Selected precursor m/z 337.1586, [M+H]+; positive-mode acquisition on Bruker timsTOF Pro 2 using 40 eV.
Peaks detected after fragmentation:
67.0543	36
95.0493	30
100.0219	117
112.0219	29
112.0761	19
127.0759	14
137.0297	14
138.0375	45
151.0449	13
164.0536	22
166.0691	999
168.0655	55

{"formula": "C17H24N2O3S", "smiles": "COC(=O)C1CCCC1C(=O)NC1(c2nc(C)cs2)CCCC1"}
